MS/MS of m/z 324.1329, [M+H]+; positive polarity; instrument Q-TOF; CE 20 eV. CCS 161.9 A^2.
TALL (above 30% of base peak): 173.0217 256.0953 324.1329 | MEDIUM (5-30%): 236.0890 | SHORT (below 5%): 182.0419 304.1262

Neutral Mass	323.1245
Precursor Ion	C16H17F3N3O+
Fragments	304.1262 C16H16F2N3O+, 256.0953 C13H13F3NO+, 236.0890 C13H12F2NO+, 173.0217 C8H4F3O+
Neutral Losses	FH (hydrogen fluoride) to 304.1262
Formula	C16H16F3N3O
Rdbe	9
Groups	amide; benzene ring; piperidine; pyrazole; trifluoromethyl
Smiles	O=C(c1ccccc1C(F)(F)F)N1CCCC(n2cccn2)C1
